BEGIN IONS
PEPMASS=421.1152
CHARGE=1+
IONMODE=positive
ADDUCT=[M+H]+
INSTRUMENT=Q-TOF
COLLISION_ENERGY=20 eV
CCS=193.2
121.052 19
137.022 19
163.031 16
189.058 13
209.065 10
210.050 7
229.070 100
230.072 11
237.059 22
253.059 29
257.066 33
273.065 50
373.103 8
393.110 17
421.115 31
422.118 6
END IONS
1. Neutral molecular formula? C17H12F4N8O
2. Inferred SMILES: c1(-c2noc(C3(C(F)(F)F)CCN(c4nccn5nnnc45)C3)n2)ccc(F)cc1
